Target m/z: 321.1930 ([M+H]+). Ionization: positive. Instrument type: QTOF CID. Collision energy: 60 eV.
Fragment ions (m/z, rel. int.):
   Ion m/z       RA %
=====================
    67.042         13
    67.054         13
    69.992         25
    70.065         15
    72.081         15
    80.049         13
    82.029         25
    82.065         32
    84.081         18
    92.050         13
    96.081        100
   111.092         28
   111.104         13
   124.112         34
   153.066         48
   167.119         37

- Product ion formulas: 167.119 C9H15N2O+, 153.066 C7H9N2O2+, 124.112 C8H14N+, 96.081 C6H10N+, 82.065 C5H8N+
- what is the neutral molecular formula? C16H24N4O3
- Present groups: amide; tertiary amine; piperazine; pyrrolidine
- Elucidated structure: CC(C)c1cc(NC(=O)C(=O)N2CC3CCCN3CC2C)no1
- Proposed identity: 2-{3-methyl-octahydropyrrolo[1,2-a]pyrazin-2-yl}-2-oxo-N-[5-(propan-2-yl)-1,2-oxazol-3-yl]acetamide
